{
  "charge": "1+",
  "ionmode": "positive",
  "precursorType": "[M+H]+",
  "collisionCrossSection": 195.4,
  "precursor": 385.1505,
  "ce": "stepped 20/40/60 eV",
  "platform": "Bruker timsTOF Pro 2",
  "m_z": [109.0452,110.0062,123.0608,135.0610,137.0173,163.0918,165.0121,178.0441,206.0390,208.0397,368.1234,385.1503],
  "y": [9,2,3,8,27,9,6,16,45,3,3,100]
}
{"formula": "C20H21FN4OS", "fragments": "208.0397 C8H8N4OS+; 206.0390 C9H8N3OS+; 163.0918 C11H12F+; 135.0610 C9H8F+; 109.0452 C7H6F+", "name": "6-[3-(3-fluorophenyl)-3-methylpyrrolidine-1-carbonyl]-2,5-dimethylthieno[2,3-d]pyrimidin-4-amine", "smiles": "O=C(c1sc2nc(C)nc(N)c2c1C)N1CCC(C)(c2cccc(F)c2)C1"}
